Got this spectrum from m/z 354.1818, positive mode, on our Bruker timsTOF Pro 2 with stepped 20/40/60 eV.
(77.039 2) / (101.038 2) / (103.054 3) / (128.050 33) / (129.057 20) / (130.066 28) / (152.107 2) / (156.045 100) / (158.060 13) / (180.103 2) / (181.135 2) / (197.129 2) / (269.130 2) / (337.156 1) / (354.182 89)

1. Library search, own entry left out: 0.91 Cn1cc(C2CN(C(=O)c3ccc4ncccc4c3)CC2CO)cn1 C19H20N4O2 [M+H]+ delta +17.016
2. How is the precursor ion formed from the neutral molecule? [M+H]+
3. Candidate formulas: C20H23N3O3 (+1.6 ppm), C12H24F5N3O3 (+2.1 ppm), C12H28ClN7OS (-5.5 ppm), C8H20F5N9O (+9.7 ppm); 48 CHNOPSFCl formulas within 10 ppm
4. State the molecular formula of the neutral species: C20H23N3O3
5. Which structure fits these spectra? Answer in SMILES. NC(=O)C1CCOC1C1CCN(C(=O)c2ccc3ncccc3c2)CC1
6. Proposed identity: (2R,3S)-2-[1-(quinoline-6-carbonyl)piperidin-4-yl]oxolane-3-carboxamide
